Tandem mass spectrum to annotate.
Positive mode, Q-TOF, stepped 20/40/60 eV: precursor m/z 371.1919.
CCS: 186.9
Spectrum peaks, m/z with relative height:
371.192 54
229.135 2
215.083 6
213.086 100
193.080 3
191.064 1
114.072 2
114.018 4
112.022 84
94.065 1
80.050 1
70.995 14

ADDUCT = [M+H]+
FORMULA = C17H27FN4O2S
GROUPS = amide; tertiary amine; morpholine; pyrrolidine; thiazole
SMILES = C1C(F)CC(CN(C)CC(=O)N2CCOCC2)N1Cc1csc(C)n1
